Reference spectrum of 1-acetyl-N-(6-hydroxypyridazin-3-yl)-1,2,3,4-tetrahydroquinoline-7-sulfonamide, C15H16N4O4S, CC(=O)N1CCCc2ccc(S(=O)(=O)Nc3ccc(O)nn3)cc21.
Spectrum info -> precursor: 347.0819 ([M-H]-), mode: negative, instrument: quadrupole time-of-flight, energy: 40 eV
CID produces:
strong (>30%): 347.081 [C15H15N4O4S-] 238.054 [C11H12NO3S-] 196.043 [C9H10NO2S-] 174.092 [C11H12NO-] 110.036 [C4H4N3O-]
medium (5-30%): 303.055 [C13H11N4O3S-] 256.109 241.109 214.099
weak (<5%): 305.072 [C13H13N4O3S-] 283.121 148.077 [C9H10NO-] 132.081 [C9H10N-]
